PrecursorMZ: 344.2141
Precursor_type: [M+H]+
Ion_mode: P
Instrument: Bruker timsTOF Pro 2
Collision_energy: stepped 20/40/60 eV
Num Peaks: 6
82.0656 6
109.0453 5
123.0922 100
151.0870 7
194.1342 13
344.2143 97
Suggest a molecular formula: C20H26FN3O
Structure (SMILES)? Cc1nn(C)c(C)c1CC(=O)N1CCC(Cc2ccc(F)cc2)CC1
